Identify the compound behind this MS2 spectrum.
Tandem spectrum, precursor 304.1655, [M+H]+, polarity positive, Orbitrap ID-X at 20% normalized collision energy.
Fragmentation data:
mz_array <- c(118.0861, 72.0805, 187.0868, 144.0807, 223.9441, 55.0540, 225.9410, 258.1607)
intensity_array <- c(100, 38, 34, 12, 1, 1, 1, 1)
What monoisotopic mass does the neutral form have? 303.1583
What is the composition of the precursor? C16H22N3O3+
What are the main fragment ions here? 187.0868 C11H11N2O+; 118.0861 C5H12NO2+; 72.0805 C4H10N+
Label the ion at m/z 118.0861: C5H12NO2+
Going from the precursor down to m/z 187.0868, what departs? C5H11NO2
Diagnostic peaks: 72.0805 = valine immonium
Molecular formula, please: C16H21N3O3
Rings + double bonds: 8
Which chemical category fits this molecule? Organic acids and derivatives / Carboxylic acids and derivatives
Substructures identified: carboxylic acid; urea; benzene ring; indole
Which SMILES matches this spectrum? O=C(O)C(NC(=O)NCCc1c[nH]c2ccccc12)C(C)C
